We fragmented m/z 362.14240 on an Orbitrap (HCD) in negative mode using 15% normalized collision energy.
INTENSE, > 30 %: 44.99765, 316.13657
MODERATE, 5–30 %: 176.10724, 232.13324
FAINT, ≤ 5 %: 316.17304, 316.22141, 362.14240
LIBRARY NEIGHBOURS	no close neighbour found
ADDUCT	[M+HCOO]-
NEUTRAL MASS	317.1449
CANDIDATE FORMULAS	C13H24ClN5S (+0.3 ppm), C13H23F4NOS (+1.7 ppm), C18H23NO2S (-2.4 ppm), C16H17F2N5 (-3.2 ppm); 18 CHNOPSFCl formulas within 5 ppm
FORMULA	C18H23NO2S
FRAGMENTS	316.13657 C18H22NO2S-; 232.13324 C14H18NO2-; 176.10724 C11H14NO-
SMILES	CC(C)(C)c1ccc(C(=O)NCCC(O)c2cccs2)cc1
